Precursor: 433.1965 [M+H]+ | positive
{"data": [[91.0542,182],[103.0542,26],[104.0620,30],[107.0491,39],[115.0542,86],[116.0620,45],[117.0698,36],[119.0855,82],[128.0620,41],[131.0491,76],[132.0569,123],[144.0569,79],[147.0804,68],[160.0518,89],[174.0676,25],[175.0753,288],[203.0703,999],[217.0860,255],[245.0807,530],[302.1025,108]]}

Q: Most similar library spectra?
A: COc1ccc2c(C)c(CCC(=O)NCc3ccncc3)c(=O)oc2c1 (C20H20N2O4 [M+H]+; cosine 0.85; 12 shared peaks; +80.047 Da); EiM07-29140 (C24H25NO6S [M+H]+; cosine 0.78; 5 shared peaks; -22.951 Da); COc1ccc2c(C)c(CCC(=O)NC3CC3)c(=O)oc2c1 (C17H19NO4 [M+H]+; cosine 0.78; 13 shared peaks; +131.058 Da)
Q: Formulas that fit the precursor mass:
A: C13H25ClF4N10 (+0.9 ppm), C22H28N2O7 (-1.0 ppm), C13H27F3N8O3S (+3.1 ppm), C14H34FN6O2PS2 (-3.3 ppm), C16H33ClN2O9 (+4.1 ppm); 82 CHNOPSFCl formulas within 5 ppm
Q: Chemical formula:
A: C22H28N2O7
Q: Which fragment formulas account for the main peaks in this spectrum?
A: 245.0807 C14H13O4+, 203.0703 C12H11O3+, 175.0753 C11H11O2+
Q: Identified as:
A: EiM07-28458
Q: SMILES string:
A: Cc1c(CCC(=O)NCC(=O)NC(CC(C)C)C(=O)O)c(=O)oc2c(C)c(O)ccc12
Q: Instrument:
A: Orbitrap ID-X, MSn scans merged into one pseudo-MS2
Q: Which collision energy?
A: stepped or merged NCE 15/20/40/60
